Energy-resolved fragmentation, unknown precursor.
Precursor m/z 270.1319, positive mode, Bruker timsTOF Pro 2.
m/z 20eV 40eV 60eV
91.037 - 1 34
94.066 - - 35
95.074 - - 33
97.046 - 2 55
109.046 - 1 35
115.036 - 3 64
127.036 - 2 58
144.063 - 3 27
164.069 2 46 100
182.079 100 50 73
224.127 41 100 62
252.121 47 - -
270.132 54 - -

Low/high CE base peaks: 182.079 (C7H11F3NO+) / 164.069 (C7H9F3N+).
Ion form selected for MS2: [M+H]+. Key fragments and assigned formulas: 252.121 C11H17F3NO2+, 224.127 C10H17F3NO+, 182.079 C7H11F3NO+, 164.069 C7H9F3N+, 127.036 C4H6F3O+, 115.036 C6H5F2+, 109.046 C4H7F2O+, 95.074 C6H9N+. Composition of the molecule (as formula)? C11H18F3NO3. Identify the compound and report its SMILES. CC(C)(O)C(=O)N1CCCC(O)(C(F)(F)F)CC1.
